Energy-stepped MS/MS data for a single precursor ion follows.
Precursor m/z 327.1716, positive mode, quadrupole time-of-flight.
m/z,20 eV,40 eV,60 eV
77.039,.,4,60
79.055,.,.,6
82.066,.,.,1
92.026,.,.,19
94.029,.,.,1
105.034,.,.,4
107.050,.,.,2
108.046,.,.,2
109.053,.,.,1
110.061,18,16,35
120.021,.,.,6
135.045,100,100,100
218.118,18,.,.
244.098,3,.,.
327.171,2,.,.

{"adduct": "[M+H]+", "formula": "C19H22N2O3", "smiles": "c1(OC2CCN(C(=O)c3ccccc3OC)CC2)ccncc1C"}
